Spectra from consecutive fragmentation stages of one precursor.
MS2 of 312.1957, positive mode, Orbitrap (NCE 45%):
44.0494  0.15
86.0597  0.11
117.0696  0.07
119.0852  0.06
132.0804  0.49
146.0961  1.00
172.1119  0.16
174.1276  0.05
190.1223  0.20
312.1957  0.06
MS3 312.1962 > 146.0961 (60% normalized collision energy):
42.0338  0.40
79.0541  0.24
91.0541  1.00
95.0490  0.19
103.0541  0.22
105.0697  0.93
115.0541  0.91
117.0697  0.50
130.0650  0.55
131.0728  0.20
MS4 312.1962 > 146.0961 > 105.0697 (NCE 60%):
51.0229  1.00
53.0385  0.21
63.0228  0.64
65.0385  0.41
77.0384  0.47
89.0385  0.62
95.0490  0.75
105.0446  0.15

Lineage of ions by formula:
C20H26NO2+ -(C10H14O2)-> C10H12N+ -(C2H3N)-> C8H9+
Adduct: [M+H]+
Formula: C20H25NO2
Smiles: Cc1cccc(C)c1OCC(O)CN1CCc2ccccc2C1
Name: 1-(3,4-dihydroisoquinolin-2(1H)-yl)-3-(2,6-dimethylphenoxy)propan-2-ol
